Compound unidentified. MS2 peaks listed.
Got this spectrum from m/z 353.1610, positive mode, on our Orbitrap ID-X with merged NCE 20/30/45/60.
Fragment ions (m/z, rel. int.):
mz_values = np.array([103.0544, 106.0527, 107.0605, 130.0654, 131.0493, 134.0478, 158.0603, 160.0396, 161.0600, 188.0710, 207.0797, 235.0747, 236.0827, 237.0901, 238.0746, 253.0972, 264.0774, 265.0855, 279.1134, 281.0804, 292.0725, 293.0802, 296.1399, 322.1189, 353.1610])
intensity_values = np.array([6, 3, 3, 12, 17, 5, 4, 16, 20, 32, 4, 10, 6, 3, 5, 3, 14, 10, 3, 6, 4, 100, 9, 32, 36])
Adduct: [M+H]+
Formula: C19H20N4O3
Smiles: CNC(=O)N1N=C(c2ccc(N)cc2)c2cc3c(cc2CC1C)OCO3
